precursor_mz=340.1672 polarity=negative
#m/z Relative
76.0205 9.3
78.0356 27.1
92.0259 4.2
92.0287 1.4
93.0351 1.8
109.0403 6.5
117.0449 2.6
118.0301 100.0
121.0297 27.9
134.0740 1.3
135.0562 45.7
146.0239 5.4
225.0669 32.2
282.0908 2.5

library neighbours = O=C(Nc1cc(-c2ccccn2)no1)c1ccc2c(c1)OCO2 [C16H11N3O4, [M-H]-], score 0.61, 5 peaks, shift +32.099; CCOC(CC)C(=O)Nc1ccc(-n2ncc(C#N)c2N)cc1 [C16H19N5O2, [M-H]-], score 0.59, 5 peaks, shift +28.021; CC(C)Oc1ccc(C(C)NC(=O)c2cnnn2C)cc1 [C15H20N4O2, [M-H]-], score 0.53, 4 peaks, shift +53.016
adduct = [M-H]-
neutral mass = 341.1739
formula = C19H23N3O3
fragments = 146.0239 C8H4NO2-, 135.0562 C7H7N2O-, 118.0301 C7H4NO-, 78.0356 C5H4N-, 76.0205 C5H2N-
smiles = c1cc(C(C)NC(=O)c2ccc(C(=O)NC)nc2)ccc1OC(C)C
instrument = Bruker timsTOF Pro 2
collision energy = 60 eV
ccs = 197.7
